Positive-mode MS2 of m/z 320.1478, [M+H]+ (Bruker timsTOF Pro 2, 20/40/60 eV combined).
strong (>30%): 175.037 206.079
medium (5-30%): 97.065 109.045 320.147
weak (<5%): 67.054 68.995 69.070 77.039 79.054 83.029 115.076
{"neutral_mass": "319.1395", "precursor_ion": "C15H21F3NO3+", "formula": "C15H20F3NO3", "rdbe": "5", "smiles": "CN(Cc1ccc(OC(F)(F)F)cc1)C1(CO)CCOCC1"}
